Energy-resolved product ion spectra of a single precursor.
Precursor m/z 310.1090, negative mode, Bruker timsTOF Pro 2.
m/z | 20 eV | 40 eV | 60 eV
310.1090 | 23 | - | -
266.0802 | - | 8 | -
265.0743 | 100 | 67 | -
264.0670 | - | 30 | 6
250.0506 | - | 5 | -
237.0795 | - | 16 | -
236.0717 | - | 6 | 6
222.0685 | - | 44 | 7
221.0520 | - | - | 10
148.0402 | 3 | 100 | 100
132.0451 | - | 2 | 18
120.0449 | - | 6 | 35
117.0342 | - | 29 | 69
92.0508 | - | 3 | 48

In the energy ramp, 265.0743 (C16H11NO3-) starts as the base peak and 148.0402 (C8H6NO2-) ends as it.
adduct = [M-H]-
fragments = 265.0743 C16H11NO3-, 264.0670 C16H10NO3-, 237.0795 C15H11NO2-, 148.0402 C8H6NO2-, 132.0451 C8H6NO-, 120.0449 C7H6NO-, 117.0342 C8H5O-, 92.0508 C6H6N-
formula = C18H17NO4
smiles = Cc1cc(NC(=O)c2coc3ccccc23)ccc1OCCO
